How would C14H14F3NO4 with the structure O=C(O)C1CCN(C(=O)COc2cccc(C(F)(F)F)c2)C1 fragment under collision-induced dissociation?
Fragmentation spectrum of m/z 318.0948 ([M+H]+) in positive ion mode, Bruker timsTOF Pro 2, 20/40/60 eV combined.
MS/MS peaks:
tall [over 30%]: 145.0268 [C7H4F3+],318.0953 [C14H15F3NO4+] | medium [5 to 30%]: 112.0764 [C6H10NO+],114.0556 [C5H8NO2+],127.0361,128.0714 [C6H10NO2+],138.0559,147.0422 [C7H6F3+],157.0741 [C7H11NO3+],175.0375 [C8H6F3O+],244.0952 [C12H13F3NO+],272.0905 [C13H13F3NO2+],298.0886 [C14H14F2NO4+],300.0851 [C14H13F3NO3+] | short [up to 5%]: 70.0656 [C4H8N+],87.0319 [C3H5NO2+],116.0716 [C5H10NO2+],278.0833 [C14H13FNO4+]
Ion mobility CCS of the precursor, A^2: 171.9
